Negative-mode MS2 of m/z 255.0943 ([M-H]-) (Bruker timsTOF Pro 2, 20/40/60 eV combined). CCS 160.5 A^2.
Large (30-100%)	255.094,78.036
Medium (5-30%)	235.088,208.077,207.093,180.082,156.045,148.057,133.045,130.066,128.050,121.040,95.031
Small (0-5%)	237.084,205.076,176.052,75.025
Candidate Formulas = C15H13FN2O (+1.5 ppm), C7H20N4O2S2 (-4.7 ppm), C10H22ClO3P (+8.1 ppm); 19 CHNOPSFCl formulas within 10 ppm
Formula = C15H13FN2O
Precursor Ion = C15H12FN2O-
Smiles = O=C(NC1CC1c1ccccc1F)c1ccncc1
